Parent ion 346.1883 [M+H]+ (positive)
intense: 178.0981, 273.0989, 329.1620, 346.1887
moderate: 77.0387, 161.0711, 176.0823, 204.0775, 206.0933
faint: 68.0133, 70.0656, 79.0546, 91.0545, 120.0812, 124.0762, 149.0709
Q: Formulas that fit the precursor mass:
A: C17H23N5O3 (+2.7 ppm), C13H27F3N3O2P (+5.0 ppm), C13H29ClFN3O4 (-5.9 ppm), C16H27NO7 (+6.6 ppm), C15H22F3N5O (+9.8 ppm); 37 CHNOPSFCl formulas within 10 ppm
Q: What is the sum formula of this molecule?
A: C17H23N5O3
Q: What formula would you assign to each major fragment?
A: 329.1620 C17H21N4O3+, 273.0989 C13H13N4O3+, 178.0981 C9H12N3O+
Q: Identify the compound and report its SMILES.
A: CCC(C)c1cc(C(=O)N2CCCC(c3cc(C(N)=O)[nH]n3)C2)on1
Q: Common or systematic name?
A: 3-{1-[3-(butan-2-yl)-1,2-oxazole-5-carbonyl]piperidin-3-yl}-1H-pyrazole-5-carboxamide
Q: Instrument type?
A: Bruker timsTOF Pro 2
Q: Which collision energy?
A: 20/40/60 eV combined
Q: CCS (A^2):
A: 190.9
